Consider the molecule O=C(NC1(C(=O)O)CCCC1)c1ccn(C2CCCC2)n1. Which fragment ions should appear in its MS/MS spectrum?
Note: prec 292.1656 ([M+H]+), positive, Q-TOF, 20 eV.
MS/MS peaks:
246.161: 100 = C14H20N3O+; 163.088: 57 = C9H11N2O+; 292.166: 14 = C15H22N3O3+; 84.081: 7 = C5H10N+; 274.155: 3 = C15H20N3O2+; 95.025: 3 = C4H3N2O+; 162.103: 3 = C9H12N3+
CCS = 170.1
